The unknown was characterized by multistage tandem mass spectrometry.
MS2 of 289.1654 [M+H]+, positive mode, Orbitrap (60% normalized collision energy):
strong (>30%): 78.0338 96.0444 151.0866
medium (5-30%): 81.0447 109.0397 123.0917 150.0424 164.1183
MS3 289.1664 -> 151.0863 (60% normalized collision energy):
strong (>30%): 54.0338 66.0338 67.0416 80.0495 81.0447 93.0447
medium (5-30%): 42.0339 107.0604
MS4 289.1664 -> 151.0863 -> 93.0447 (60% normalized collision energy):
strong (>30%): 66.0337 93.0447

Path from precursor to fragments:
C15H21N4O2+ -(C7H10N2O)-> C8H11N2O+ -(C3H6O)-> C5H5N2+
Which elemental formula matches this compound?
C15H20N4O2
What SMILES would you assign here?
COc1cccnc1N(C)C(=O)c1cc(C(C)C)nn1C
